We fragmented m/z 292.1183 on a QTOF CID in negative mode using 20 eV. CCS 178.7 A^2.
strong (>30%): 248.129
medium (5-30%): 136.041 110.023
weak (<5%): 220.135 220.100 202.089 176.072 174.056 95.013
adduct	[M-H]-
neutral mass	293.1263
precursor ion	C15H18NO5-
fragments	248.129 C14H18NO3-, 202.089 C12H12NO2-, 136.041 C7H6NO2-
formula	C15H19NO5
name	5-({3-ethoxyspiro[3.3]heptan-1-yl}carbamoyl)furan-2-carboxylic acid
smiles	CCOC1CC(NC(=O)c2ccc(C(=O)O)o2)C12CCC2
